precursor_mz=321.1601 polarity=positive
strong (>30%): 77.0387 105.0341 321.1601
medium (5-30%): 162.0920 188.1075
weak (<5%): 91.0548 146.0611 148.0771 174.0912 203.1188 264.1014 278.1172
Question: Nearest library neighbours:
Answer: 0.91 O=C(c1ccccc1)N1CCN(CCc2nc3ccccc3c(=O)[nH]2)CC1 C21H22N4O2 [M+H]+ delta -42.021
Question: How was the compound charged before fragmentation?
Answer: [M+H-CH3OH]+
Question: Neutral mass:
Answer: 352.1787
Question: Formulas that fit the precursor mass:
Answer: C14H24N8OS (-1.0 ppm), C21H24N2O3 (+1.0 ppm), C18H25FN2O4 (-2.3 ppm), C13H28N4O5S (+2.8 ppm), C14H29FN4OS2 (+6.7 ppm); 48 CHNOPSFCl formulas within 10 ppm
Question: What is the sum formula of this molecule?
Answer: C21H24N2O3
Question: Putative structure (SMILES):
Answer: COC(C(=O)N1CCCN(C(=O)c2ccccc2)CC1)c1ccccc1
Question: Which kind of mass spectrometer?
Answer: Bruker timsTOF Pro 2
Question: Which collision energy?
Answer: stepped 20/40/60 eV
Question: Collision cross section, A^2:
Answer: 171.2
